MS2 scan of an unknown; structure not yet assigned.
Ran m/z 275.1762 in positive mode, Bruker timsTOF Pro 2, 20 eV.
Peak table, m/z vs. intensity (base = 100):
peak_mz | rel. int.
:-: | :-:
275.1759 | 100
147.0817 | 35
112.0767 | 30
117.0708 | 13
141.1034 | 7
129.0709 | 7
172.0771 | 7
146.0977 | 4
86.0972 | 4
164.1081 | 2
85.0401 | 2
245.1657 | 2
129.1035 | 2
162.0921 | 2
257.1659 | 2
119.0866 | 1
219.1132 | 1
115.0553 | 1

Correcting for [M+H]+, the parent compound comes out at 275.1762 - 1.0073 = 274.1689 Da.
A 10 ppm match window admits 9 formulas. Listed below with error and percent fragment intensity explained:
C13H23FN2O3 -1.3 ppm, 37%
C16H22N2O2 +2.9 ppm, 95%
C11H22F4N2O +7.6 ppm, 7%
C9H19FN8O +8.5 ppm, 89%
C13H26N2O2S -9.4 ppm, 37%
The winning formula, C16H22N2O2, shows a +2.9 ppm deviation and RDBE 7.
Which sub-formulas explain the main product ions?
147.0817 C10H11O+, loss of C6H12N2O
141.1034 C7H13N2O+, loss of C9H10O
129.0709 C10H9+, loss of C6H14N2O2
117.0708 C9H9+, loss of C7H14N2O2
112.0767 C6H10NO+, loss of C10H13NO
Pieces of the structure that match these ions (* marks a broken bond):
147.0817 *Cc1cccc2c1CCOC2
141.1034 *CNC(=O)N1CC(C)C1C
112.0767 *C(=O)N1CC(C)C1C
Final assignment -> N-[(3,4-dihydro-1H-2-benzopyran-5-yl)methyl]-2,3-dimethylazetidine-1-carboxamide, C16H22N2O2, CC1CN(C(=O)NCc2cccc3c2CCOC3)C1C
